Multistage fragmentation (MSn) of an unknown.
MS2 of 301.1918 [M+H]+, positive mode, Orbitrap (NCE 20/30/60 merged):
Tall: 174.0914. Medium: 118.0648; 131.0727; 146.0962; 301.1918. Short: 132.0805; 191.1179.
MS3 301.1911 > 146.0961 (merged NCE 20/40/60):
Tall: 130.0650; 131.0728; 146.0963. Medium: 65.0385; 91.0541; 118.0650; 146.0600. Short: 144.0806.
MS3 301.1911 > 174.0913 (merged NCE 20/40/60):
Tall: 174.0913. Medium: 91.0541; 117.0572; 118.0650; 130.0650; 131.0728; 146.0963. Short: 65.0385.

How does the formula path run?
C18H25N2O2+ -(C8H13NO2)-> C10H12N+
C18H25N2O2+ -(C7H13NO)-> C11H12NO+
Q: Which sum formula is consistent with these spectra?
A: C18H24N2O2
Q: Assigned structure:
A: Cc1ccc(N2CC(NC(=O)C3CCCCC3)CC2=O)cc1
